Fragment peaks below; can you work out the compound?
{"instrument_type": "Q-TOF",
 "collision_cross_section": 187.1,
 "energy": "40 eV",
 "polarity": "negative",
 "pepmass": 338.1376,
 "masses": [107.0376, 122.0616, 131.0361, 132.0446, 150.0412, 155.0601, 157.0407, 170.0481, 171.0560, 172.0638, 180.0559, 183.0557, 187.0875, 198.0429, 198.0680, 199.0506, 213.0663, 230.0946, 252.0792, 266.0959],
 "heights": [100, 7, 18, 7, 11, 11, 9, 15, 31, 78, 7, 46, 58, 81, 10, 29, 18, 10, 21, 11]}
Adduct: [M-H]-
Formula: C16H17N7O2
Smiles: COc1ccccc1-n1ncc(C(=O)NC2(c3nnn[nH]3)CC2)c1C
